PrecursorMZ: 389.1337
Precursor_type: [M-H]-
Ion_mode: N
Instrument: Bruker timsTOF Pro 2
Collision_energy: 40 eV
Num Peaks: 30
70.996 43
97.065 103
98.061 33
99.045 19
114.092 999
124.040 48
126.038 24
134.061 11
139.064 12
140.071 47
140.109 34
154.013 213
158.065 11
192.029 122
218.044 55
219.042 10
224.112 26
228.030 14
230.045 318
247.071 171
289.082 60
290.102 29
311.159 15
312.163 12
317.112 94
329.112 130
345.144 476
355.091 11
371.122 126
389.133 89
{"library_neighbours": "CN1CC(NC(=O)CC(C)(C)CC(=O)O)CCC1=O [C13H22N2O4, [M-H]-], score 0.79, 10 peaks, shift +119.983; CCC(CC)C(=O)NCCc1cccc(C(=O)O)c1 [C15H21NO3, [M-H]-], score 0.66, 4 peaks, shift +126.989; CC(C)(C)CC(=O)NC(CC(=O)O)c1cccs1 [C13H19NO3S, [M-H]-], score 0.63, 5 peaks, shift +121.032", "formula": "C20H23FN2O3S", "smiles": "CC(C)(CC(=O)O)CC(=O)NC1CCCc2nc(-c3ccc(F)cc3)sc21"}
